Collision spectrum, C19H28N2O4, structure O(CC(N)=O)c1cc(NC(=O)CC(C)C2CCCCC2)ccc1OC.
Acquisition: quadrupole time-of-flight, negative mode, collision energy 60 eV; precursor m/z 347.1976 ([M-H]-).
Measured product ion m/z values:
weak (up to 5%): [93.0216,105.0221]
medium (5 to 30%): [94.0302,246.1493 [C15H20NO2-],274.1446 [C16H20NO3-]]
strong (over 30%): [121.0169,122.0250,149.0122]
